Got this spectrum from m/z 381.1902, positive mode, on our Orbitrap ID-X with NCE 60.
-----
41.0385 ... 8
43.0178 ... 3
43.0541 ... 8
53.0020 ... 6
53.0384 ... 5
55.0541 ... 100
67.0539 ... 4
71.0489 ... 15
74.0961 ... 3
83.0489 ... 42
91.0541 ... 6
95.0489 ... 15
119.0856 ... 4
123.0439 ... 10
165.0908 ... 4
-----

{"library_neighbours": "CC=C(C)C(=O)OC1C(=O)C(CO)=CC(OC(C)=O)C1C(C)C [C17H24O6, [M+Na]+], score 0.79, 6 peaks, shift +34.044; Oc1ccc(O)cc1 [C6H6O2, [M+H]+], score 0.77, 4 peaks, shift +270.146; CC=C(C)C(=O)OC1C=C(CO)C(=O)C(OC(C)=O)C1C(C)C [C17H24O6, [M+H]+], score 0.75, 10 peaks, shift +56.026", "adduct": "[M+H]+", "formula": "C20H28O7", "class": "Lipids and lipid-like molecules > Prenol lipids > Monoterpenoids", "smiles": "CC(=CC)C(=O)OC1C=C(CO)C(=O)C(OC(=O)C(C)=CCO)C1C(C)C"}
